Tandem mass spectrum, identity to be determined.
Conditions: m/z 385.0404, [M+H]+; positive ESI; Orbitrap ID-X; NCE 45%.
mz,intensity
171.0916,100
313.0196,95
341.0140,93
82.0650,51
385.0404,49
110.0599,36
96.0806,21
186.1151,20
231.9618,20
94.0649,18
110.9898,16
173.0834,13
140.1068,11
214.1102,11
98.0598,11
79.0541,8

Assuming [M+H]+, subtracting the adduct gives 385.0404 - 1.0073 = 384.0331 Da for the neutral.
The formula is C15H17IN2O2 (-0.9 ppm, RDBE 8).
Explaining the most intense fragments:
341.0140 C13H14IN2O+, loss of C2H4O
313.0196 C12H14IN2+, loss of C3H4O2
171.0916 C11H11N2+, loss of C4H7IO2
110.0599 C6H8NO+, loss of C9H10INO
82.0650 C5H8N+, loss of C10H10INO2
Structural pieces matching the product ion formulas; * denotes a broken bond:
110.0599 *C=C(*)N1CCOCC1
Identified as 1-(4-Iodophenyl)-3-morpholino-5,6-dihydropyridin-2(1H)-one (C15H17IN2O2); SMILES: O=C1C(N2CCOCC2)=CCCN1c1ccc(I)cc1
